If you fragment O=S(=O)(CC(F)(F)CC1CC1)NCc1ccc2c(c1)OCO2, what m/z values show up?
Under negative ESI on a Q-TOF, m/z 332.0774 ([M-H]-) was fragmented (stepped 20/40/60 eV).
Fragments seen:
Strong (over 30%): m/z 63.9635	145.0329	292.0653	312.0718	332.0776
Weak (up to 5%): m/z 213.0098	228.1038
Ion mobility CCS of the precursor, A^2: 175.1
